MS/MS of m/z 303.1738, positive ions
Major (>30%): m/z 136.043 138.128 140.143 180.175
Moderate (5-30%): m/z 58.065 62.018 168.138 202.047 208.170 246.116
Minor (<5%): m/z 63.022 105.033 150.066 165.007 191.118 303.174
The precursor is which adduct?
[M+H]+
Computed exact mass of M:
302.1664
What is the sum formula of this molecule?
C14H26N2O3S
Deduced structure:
CC(C)(NS(C)(=O)=O)C(=O)N1CCC2(CCCC2)CC1
Which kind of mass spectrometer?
Orbitrap ID-X
Which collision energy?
30% (normalized)
